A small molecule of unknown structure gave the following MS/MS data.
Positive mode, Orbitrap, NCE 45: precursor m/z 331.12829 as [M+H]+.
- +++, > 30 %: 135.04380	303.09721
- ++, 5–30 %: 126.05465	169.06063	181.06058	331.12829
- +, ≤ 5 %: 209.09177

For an [M+H]+ ion, the uncharged species has mass 331.12829 - 1.0073 = 330.1210 Da.
Candidates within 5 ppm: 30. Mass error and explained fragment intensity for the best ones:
C15H20F2N2O2S -1.0 ppm, 100%
C17H18N2O5 -1.7 ppm, 100%
C10H18N8O3S -3.8 ppm, 100%
Result: C17H18N2O5 (-1.7 ppm, RDBE 10). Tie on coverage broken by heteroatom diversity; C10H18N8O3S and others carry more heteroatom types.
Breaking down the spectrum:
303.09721 C15H15N2O5+, loss of ethylene (C2H4)
209.09177 C10H13N2O3+, loss of C7H6O2
181.06058 C8H9N2O3+, loss of C9H10O2
169.06063 C7H9N2O3+, loss of C10H10O2
135.04380 C8H7O2+, loss of C9H12N2O3; methylenedioxybenzyl or methoxybenzoyl
126.05465 C6H8NO2+, loss of C11H11NO3
Matched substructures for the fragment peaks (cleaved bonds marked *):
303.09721 *Oc1cn(C)c(C(=O)NCc2ccc3c(c2)OCO3)cc1=O
209.09177 *CNC(=O)c1cc(=O)c(OCC)cn1C
169.06063 *NC(=O)c1cc(=O)c(O*)cn1C
135.04380 *Cc1ccc2c(c1)OCO2
So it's CCOc1cn(C)c(C(=O)NCc2ccc3c(c2)OCO3)cc1=O, which fits C17H18N2O5.
